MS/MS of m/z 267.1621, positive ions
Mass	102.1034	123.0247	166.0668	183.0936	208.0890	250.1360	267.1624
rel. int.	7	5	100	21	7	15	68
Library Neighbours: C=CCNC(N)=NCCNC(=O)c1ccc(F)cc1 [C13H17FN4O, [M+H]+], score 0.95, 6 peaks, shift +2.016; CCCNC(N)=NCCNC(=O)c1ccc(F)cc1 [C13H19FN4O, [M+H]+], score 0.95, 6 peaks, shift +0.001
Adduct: [M+H]+
Candidate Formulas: C12H26O4S (-1.3 ppm), C13H19FN4O (+2.0 ppm), C8H22N6O2S (+8.7 ppm); 12 CHNOPSFCl formulas within 10 ppm
Formula: C13H19FN4O
Fragments: 250.1360 C13H17FN3O+; 166.0668 C9H9FNO+; 102.1034 C4H12N3+
Rdbe: 6
Groups: amide; guanidine; benzene ring; aryl fluoride
Smiles: CC(C)NC(N)=NCCNC(=O)c1ccc(F)cc1
Instrument: Bruker timsTOF Pro 2
Collision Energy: 20 eV
Ccs: 166.1
